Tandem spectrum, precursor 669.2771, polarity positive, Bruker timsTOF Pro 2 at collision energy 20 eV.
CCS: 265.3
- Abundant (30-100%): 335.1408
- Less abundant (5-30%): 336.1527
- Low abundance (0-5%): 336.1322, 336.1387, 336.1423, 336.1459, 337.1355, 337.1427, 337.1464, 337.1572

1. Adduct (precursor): [2M+H]+
2. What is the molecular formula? C17H22N2O3S
